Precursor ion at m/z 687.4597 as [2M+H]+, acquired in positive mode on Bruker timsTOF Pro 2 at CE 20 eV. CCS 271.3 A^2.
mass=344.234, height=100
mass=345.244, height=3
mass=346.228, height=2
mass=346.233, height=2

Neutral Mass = 343.2260
Formula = C20H29N3O2
